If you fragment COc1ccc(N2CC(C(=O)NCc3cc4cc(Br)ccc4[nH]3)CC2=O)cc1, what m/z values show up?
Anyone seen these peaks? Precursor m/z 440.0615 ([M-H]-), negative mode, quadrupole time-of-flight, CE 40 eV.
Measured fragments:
98.025	100	C4H4NO2-
110.026	14	C5H4NO2-
218.065	4
223.971	3
233.094	12	C12H13N2O3-
CCS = 211.7
